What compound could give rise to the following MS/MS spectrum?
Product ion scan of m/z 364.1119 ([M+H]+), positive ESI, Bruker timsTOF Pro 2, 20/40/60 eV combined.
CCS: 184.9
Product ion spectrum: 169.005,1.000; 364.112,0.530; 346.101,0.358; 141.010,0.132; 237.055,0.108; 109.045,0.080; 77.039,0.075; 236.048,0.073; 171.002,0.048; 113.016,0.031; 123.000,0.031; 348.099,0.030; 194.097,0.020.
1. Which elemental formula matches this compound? C19H19ClFNO3
2. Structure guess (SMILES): O=C(O)c1ccc(Cl)c(CN2CCC(O)(Cc3ccc(F)cc3)C2)c1
